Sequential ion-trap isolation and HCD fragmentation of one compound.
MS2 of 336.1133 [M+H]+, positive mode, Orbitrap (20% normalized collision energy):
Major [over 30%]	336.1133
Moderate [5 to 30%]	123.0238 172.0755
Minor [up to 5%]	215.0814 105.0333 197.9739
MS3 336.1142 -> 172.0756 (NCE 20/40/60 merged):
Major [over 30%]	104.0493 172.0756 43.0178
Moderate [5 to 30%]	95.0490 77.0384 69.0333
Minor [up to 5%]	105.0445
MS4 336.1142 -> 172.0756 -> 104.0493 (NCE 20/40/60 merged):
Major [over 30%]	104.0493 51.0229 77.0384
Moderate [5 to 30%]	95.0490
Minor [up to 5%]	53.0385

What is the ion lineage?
C19H15FN3O2+ -(C8H5FN2O)-> C11H10NO+
State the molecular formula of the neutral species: C19H14FN3O2
Which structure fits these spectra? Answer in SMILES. Cc1oc(-c2ccccc2)nc1Cc1noc(-c2cccc(F)c2)n1
